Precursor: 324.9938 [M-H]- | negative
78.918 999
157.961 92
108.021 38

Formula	C11H11BrN4O3
Diagnostic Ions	78.918 = bromide
Rdbe	8
Smiles	Cn1cc(Br)cc1C(=O)Nc1ccn(CC(=O)O)n1
Instrument	Bruker timsTOF Pro 2
Collision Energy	60 eV
Ccs	185.9
